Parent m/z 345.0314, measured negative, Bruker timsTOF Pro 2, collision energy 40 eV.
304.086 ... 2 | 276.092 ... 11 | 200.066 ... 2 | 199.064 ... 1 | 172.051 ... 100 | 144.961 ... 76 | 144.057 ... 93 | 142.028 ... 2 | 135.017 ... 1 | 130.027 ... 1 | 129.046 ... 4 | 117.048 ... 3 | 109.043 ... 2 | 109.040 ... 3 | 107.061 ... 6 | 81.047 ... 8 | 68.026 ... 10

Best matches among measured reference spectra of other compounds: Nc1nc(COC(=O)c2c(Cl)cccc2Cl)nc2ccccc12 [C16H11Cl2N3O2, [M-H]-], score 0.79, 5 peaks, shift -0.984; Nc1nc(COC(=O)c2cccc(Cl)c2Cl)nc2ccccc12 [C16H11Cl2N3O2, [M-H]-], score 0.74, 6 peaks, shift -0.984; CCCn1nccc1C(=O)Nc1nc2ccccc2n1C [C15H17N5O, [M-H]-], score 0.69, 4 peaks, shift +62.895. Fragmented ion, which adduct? [M-H]-. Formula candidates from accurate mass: C9H5F3N8O4 (+0.3 ppm), C16H12Cl2N4O (-0.4 ppm), C12H15F4O3PS (-8.3 ppm); 133 CHNOPSFCl formulas within 10 ppm. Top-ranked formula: C16H12Cl2N4O. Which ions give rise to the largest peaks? 144.961 C6H3Cl2-, 144.057 C8H6N3-, 68.026 C2H2N3-. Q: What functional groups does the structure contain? amide; benzene ring; aryl chloride. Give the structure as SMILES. O=C(NCc1cccc(-n2cncn2)c1)c1c(Cl)cccc1Cl.
